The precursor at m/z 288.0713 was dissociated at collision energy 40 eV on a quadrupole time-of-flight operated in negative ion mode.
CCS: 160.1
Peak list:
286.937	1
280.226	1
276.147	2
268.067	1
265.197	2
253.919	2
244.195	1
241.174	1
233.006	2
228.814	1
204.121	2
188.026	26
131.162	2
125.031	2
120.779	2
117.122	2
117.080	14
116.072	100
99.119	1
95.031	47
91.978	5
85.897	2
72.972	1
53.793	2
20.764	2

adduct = [M-H]-
neutral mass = 289.0784
precursor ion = C12H15FNO4S-
fragments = 117.080 C5H11NO2-; 116.072 C5H10NO2-; 95.031 C6H4F-
formula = C12H16FNO4S
rdbe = 5
groups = carboxylic acid, sulfonamide, benzene ring, aryl fluoride
smiles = CC(C)C(NS(=O)(=O)Cc1ccc(F)cc1)C(=O)O
name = (2S)-2-[(4-fluorophenyl)methanesulfonamido]-3-methylbutanoic acid
